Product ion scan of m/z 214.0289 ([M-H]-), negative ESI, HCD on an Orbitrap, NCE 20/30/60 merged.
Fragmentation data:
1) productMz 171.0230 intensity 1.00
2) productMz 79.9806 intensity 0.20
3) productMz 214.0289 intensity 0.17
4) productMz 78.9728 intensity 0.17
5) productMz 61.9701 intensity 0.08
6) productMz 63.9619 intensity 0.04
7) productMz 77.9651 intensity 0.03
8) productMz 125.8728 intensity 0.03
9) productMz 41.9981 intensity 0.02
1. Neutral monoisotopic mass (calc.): 215.0365
2. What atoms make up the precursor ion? C7H8N3O3S-
3. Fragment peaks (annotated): 171.0230 C6H7N2O2S-; 79.9806 H2NO2S-; 78.9728 HNO2S-; 77.9651 NO2S-; 63.9619 O2S-; 61.9701 NOS-
4. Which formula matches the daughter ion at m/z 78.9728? HNO2S-
5. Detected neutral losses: CHNO (isocyanic acid) to 171.0230
6. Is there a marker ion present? 41.9981 = cyanate
7. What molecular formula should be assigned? C7H9N3O3S
8. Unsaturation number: 5
9. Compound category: Benzenesulfonamides
10. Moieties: aniline nitrogen, sulfonamide, urea, benzene ring
11. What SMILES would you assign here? NC(=O)NS(=O)(=O)c1ccc(N)cc1
12. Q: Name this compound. Sulfacarbamide
